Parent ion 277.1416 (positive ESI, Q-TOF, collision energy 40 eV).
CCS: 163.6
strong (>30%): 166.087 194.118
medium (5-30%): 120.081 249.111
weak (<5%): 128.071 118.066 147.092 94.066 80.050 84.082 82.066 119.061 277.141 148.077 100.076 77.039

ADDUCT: [M+H]+
FORMULA: C12H16N6O2
GROUPS: ester; aniline nitrogen; piperidine
SMILES: CCOC(=O)C1CCCN(c2ccc3nnnn3n2)C1
